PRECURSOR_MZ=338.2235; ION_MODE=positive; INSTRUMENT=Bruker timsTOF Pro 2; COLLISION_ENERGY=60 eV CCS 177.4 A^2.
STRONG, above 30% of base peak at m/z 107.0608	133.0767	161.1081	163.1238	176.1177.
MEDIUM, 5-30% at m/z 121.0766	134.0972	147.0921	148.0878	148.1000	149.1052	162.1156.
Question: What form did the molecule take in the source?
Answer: [M+H]+
Question: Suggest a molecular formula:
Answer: C21H27N3O
Question: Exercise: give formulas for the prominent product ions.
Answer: 176.1177 C10H14N3+; 163.1238 C10H15N2+; 161.1081 C10H13N2+; 147.0921 C9H11N2+; 134.0972 C9H12N+; 133.0767 C8H9N2+; 121.0766 C7H9N2+; 107.0608 C6H7N2+
Question: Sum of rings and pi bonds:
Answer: 10
Question: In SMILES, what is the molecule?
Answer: Cc1cc(C)c2c(c1)C(NCc1ccc(N3CCCC3)nc1)CCO2
